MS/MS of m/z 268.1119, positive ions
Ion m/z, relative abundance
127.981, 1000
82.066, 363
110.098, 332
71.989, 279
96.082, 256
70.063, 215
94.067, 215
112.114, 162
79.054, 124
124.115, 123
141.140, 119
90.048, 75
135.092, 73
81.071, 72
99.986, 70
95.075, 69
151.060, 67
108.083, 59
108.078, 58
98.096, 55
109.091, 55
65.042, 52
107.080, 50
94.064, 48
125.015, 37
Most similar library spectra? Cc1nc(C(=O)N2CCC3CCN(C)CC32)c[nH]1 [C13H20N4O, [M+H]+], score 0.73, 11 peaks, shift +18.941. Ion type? [M+H]+. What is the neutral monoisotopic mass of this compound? 267.1041. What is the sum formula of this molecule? C12H17N3O2S. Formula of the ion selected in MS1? C12H18N3O2S+. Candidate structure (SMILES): CN1CCC2(CCN(C(=O)c3csc(=O)[nH]3)C2)C1. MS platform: Bruker timsTOF Pro 2. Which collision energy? 60 eV. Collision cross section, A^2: 191.1.
